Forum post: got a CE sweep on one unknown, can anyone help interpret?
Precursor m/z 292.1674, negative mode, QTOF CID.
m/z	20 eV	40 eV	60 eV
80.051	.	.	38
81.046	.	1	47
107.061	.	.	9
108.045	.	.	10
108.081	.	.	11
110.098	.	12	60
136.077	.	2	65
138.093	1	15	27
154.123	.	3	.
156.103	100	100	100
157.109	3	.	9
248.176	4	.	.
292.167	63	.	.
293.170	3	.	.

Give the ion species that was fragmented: [M-H]-
Neutral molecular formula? C15H23N3O3
Suggested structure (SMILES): Cn1cc(CCC(=O)N2CCCCC2CCC(=O)O)cn1
